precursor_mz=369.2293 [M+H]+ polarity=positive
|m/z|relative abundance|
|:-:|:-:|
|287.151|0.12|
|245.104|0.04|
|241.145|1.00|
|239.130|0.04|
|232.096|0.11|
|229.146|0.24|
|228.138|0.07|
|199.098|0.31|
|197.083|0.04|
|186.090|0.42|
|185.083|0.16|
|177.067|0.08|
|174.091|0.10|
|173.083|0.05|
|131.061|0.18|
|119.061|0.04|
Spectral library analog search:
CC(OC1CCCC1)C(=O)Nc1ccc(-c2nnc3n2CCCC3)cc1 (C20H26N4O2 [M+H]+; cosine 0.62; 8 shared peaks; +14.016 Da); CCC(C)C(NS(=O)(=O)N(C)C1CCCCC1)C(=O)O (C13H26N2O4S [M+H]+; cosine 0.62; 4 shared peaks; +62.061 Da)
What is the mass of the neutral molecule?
368.2212
Molecular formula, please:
C21H28N4O2
SMILES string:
O=C(COC1CCCCC1)Nc1ccc(-c2nnc3n2CCCCC3)cc1
MS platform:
Bruker timsTOF Pro 2
Energy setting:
60 eV
Collision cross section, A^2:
205.8
